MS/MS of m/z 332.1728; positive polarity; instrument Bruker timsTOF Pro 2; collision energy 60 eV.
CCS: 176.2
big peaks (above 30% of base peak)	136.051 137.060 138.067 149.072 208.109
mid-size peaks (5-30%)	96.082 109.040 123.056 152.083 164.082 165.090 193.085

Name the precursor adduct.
[M+H]+
What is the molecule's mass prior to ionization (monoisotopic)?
331.1644
Q: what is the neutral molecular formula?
C16H21N5O3
Write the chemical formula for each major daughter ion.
208.109 C10H14N3O2+, 164.082 C8H10N3O+, 152.083 C7H10N3O+, 149.072 C8H9N2O+, 138.067 C6H8N3O+, 136.051 C6H6N3O+, 123.056 C6H7N2O+, 96.082 C6H10N+
Structure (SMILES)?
C1CCN(c2cc(OC)ncn2)CC1(O)Cc1nc(C2CC2)no1
What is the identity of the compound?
3-[(3-cyclopropyl-1,2,4-oxadiazol-5-yl)methyl]-1-(6-methoxypyrimidin-4-yl)piperidin-3-ol
